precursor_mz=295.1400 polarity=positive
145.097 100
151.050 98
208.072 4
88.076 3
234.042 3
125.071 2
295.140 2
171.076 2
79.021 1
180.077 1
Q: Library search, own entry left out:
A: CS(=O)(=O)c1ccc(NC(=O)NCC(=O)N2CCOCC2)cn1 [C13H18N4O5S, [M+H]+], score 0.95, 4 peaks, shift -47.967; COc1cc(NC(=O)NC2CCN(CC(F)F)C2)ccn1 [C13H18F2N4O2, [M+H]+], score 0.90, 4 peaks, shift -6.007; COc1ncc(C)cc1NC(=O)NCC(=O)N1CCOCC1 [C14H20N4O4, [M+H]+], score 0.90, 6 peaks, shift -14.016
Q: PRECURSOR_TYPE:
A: [M+H]+
Q: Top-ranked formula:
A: C13H18N4O4
Q: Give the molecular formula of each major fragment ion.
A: 208.072 C9H10N3O3+; 151.050 C7H7N2O2+; 145.097 C6H13N2O2+
Q: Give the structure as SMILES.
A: COc1ccc(NC(=O)NCC(=O)N2CCOCC2)cn1
Q: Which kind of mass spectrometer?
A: Orbitrap ID-X
Q: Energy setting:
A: NCE 15
